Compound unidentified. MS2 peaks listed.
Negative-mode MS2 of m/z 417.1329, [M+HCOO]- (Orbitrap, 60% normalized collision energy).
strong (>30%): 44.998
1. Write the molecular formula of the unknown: C19H21ClN4O2
2. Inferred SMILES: CNc1ccc(Cl)c(C(=O)NC2CCN(C(=O)c3ccncc3)CC2)c1
